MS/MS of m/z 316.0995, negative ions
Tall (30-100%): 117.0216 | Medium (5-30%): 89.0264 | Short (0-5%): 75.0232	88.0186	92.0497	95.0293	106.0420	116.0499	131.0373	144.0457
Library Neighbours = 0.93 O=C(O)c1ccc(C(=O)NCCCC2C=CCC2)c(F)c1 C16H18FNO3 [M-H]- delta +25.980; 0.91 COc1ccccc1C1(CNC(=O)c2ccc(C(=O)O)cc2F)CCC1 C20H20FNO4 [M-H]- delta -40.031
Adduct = [M-H]-
Candidate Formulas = C17H16FNO4 (+1.4 ppm), C18H12FN5 (-2.8 ppm), C15H24ClNS2 (+9.2 ppm); 53 CHNOPSFCl formulas within 10 ppm
Formula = C17H16FNO4
Precursor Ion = C17H15FNO4-
Fragments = 144.0457 C9H6NO-, 131.0373 C8H5NO-, 117.0216 C7H3NO-, 106.0420 C7H6O-
Smiles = COc1ccccc1CCNC(=O)c1ccc(C(=O)O)cc1F
Name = 3-fluoro-4-{[2-(2-methoxyphenyl)ethyl]carbamoyl}benzoic acid
Instrument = Bruker timsTOF Pro 2
Collision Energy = 40 eV
Ccs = 191.7
